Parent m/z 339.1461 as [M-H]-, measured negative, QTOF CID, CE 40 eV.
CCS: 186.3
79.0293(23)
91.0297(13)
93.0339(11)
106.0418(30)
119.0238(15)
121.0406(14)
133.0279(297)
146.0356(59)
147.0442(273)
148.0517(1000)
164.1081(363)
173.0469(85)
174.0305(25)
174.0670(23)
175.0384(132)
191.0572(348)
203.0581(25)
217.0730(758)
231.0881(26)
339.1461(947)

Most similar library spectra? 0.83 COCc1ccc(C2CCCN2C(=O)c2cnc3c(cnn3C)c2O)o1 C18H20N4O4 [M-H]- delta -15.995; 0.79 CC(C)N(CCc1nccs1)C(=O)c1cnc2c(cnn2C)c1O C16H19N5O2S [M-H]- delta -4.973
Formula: C18H20N4O3
Determine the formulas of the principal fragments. 217.0730 C10H9N4O2-; 191.0572 C8H7N4O2-; 173.0469 C8H5N4O-; 164.1081 C10H14NO-; 148.0517 C7H6N3O-
What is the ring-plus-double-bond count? 11
Which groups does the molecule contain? amide, phenol, benzene ring, pyridine, pyrazole
Top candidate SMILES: CC(CCc1ccc(O)cc1)NC(=O)c1cnc2c(cnn2C)c1O
Compound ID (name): 4-hydroxy-N-[4-(4-hydroxyphenyl)butan-2-yl]-1-methyl-1H-pyrazolo[3,4-b]pyridine-5-carboxamide
